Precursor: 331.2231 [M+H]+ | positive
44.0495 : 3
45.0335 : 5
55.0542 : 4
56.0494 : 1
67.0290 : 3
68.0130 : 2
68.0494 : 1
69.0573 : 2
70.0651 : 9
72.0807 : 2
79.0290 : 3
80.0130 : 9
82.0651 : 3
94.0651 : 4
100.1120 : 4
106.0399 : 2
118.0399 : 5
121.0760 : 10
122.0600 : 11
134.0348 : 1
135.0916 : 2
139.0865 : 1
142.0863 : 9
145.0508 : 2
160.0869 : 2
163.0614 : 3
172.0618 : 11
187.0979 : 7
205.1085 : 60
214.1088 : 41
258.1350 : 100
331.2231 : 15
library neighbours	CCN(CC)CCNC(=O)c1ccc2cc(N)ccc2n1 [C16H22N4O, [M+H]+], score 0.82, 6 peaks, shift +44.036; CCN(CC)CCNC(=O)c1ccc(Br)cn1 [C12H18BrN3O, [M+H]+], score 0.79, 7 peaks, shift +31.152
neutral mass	330.2168
formula	C17H26N6O
name	N-[2-(DIETHYLAMINO)ETHYL]-7-(PYRROLIDIN-1-YL)PYRAZOLO[1,5-A]PYRIMIDINE-5-CARBOXAMIDE
smiles	CCN(CC)CCNC(=O)c1cc(N2CCCC2)n2nccc2n1
instrument	Orbitrap ID-X, MSn scans merged into one pseudo-MS2
collision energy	NCE 20/30/40/60 merged
